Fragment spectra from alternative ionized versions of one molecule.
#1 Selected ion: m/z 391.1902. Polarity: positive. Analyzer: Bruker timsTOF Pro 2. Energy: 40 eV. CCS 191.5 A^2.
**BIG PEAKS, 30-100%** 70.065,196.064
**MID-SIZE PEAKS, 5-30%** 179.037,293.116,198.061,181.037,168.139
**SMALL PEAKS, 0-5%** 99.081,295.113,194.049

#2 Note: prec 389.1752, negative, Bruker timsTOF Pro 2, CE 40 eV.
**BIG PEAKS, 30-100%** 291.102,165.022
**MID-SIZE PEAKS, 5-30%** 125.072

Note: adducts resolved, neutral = 390.1829 from 391.1902 as [M+H]+; 390.1825 from 389.1752 as [M-H]-.
{"formula": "C20H27ClN4O2", "fragments": "from the [M+H]+ precursor, 293.116 C14H18ClN4O+, 196.064 C9H11ClN3+, 179.037 C9H8ClN2+, 168.139 C10H18NO+, 70.065 C4H8N+", "smiles": "Cn1c(CNC(=O)C2CCCN2C(=O)CC(C)(C)C)nc2cccc(Cl)c21"}
